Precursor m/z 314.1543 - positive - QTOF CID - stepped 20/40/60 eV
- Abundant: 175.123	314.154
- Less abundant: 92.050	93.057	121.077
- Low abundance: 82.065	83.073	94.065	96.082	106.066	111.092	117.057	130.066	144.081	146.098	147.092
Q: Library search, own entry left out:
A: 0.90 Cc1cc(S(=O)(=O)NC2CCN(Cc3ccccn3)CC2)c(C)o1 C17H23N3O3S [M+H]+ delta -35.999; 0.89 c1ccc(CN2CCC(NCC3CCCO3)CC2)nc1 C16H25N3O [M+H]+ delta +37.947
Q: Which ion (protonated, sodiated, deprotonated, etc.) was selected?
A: [M+H]+
Q: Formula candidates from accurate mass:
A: C14H20F5NO (+1.7 ppm), C14H23N3O3S (+3.2 ppm), C9H21F2N7OS (-8.3 ppm), C19H23NOS (-9.6 ppm); 33 CHNOPSFCl formulas within 10 ppm
Q: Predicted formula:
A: C14H23N3O3S
Q: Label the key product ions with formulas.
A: 175.123 C11H15N2+, 121.077 C7H9N2+, 111.092 C6H11N2+, 93.057 C6H7N+, 92.050 C6H6N+
Q: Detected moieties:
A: methoxy, tertiary amine, sulfonamide, pyridine, piperidine
Q: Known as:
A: 2-methoxy-N-{1-[(pyridin-2-yl)methyl]piperidin-4-yl}ethane-1-sulfonamide
Q: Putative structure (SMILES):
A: C1CC(NS(=O)(=O)CCOC)CCN1Cc1ccccn1
